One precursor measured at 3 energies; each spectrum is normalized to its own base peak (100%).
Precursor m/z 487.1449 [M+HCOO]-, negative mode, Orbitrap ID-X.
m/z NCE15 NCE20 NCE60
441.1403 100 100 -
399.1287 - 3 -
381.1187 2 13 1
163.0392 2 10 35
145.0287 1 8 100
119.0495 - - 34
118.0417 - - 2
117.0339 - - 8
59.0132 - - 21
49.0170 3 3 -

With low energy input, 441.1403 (C20H25O11-) is the prominent product ion; with high energy input, 145.0287 (C9H5O2-) is.
- Can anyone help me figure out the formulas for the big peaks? 441.1403 C20H25O11-; 381.1187 C18H21O9-; 163.0392 C9H7O3-; 145.0287 C9H5O2-; 119.0495 C8H7O-; 59.0132 C2H3O2-
- Provide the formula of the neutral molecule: C20H26O11
- Superclass/class: Glycerolipids
- npclassifier: Shikimates and Phenylpropanoids / Phenylpropanoids (C6-C3)
- Which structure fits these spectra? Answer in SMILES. CC(=O)OCC(COC1OC(CO)C(O)C(O)C1O)OC(=O)C=Cc1ccc(O)cc1
- Chemical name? Regaloside I
- Source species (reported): Lilium auratum
